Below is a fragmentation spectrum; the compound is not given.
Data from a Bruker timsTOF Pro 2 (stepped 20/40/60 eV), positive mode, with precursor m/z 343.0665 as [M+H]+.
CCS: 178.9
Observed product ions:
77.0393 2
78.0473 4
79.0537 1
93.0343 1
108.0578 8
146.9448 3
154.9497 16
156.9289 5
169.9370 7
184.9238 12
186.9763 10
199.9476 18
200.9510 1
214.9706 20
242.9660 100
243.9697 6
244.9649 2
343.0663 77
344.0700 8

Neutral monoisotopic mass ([M+H]+): 343.0665 - 1.0073 = 342.0592 Da
Elemental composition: C14H19BrN2O3, +3.9 ppm, RDBE 6.
Fragment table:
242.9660 C9H8BrO3+, loss of C5H12N2
214.9706 C8H8BrO2+, loss of C6H12N2O
199.9476 C7H5BrO2+, loss of C7H15N2O
186.9763 C7H8BrO+, loss of C7H12N2O2
169.9370 C6H3BrO+, loss of C8H17N2O2
154.9497 C6H4Br+, loss of C8H16N2O3
108.0578 C7H8O+, loss of C7H12BrN2O2
Give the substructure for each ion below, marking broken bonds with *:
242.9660 *C(=O)c1cc(OC)c(Br)c(OC)c1
214.9706 *c1cc(OC)c(Br)c(OC)c1
Record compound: 4-bromo-3,5-dimethoxy-N-methyl-N-(pyrrolidin-3-yl)benzamide [C14H19BrN2O3] COc1cc(C(=O)N(C)C2CCNC2)cc(OC)c1Br
